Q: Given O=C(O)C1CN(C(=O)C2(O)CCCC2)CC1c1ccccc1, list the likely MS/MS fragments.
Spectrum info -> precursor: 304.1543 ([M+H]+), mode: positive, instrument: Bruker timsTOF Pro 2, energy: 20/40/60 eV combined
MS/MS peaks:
moderate (5-30%): [304.1543 [C17H22NO4+] 268.1338 [C17H18NO2+] 258.1495 [C16H20NO2+] 174.0926 [C11H12NO+] 172.0769 [C11H10NO+] 157.0659 [C11H9O+] 145.0664 [C10H9O+] 128.0626 [C10H8+] 127.0554 [C10H7+] 117.0708 [C9H9+] 91.0551 [C7H7+]]
intense (above 30% of base peak): [286.1442 [C17H20NO3+] 218.0820 [C12H12NO3+] 192.1029 [C11H14NO2+] 129.0709 [C10H9+] 95.0499 [C6H7O+]]
